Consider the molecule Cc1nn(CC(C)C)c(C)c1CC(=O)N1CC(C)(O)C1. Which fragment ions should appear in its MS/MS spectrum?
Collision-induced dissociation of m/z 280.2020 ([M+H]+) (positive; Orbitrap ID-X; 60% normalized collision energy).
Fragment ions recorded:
70.0648 130 <C4H8N+> / 88.0753 125 <C4H10NO+> / 109.0757 1000 <C6H9N2+>.
